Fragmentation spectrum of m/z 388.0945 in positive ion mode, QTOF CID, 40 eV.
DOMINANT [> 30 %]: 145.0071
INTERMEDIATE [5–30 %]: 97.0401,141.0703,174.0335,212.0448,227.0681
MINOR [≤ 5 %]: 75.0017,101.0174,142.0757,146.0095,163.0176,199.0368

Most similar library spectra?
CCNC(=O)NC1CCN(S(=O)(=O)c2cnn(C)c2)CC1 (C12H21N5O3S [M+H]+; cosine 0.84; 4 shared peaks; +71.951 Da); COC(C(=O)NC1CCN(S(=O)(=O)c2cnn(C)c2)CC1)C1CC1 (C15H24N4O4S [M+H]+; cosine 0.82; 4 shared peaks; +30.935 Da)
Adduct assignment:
[M+H]+
Neutral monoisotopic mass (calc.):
387.0864
Candidate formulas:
C9H22ClF3N5O2PS (-0.1 ppm), C16H16F3N3O3S (+2.0 ppm), C13H17N5O7S (+6.1 ppm), C10H21ClF3N3O5S (+7.7 ppm), C12H21NO11S (+9.5 ppm); 163 CHNOPSFCl formulas within 10 ppm
Which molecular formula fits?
C16H16F3N3O3S
Write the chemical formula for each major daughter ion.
227.0681 C12H10F3O+, 145.0071 C4H5N2O2S+, 141.0703 C11H9+
SMILES:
O=S(=O)(c1ccn(C)n1)N1CC=C(c2cccc(OC(F)(F)F)c2)CC1
